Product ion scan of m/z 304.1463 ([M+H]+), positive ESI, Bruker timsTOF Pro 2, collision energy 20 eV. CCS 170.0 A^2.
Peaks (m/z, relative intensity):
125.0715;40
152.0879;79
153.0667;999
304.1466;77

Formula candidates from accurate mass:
C16H18FN3O2 (+2.4 ppm), C11H21N5O3S (+8.3 ppm), C11H16F3N7 (-9.6 ppm), C10H23ClFN3O4 (+9.6 ppm); 27 CHNOPSFCl formulas within 10 ppm
Predicted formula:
C16H18FN3O2
Unsaturation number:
9
Structural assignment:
Fc1ccc2c(c1)CCCN2C(=O)CCCc1nc(C)no1
